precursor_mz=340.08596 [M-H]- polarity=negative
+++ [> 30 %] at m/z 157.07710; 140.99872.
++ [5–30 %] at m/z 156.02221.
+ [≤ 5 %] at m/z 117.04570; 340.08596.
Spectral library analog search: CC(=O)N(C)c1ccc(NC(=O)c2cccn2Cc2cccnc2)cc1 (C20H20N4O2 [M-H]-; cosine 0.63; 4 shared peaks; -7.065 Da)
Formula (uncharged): C18H16ClN3O2
Which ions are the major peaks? 157.07710 C10H9N2-, 156.02221 C7H7ClNO-
Index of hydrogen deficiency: 12
Substructure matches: methoxy; urea; benzene ring; pyridine; aryl chloride
Write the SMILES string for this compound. COc1ccc(Cl)cc1NC(=O)Nc1cc(C)nc2ccccc12
MS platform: Orbitrap ID-X
CE: merged NCE 15/20/60
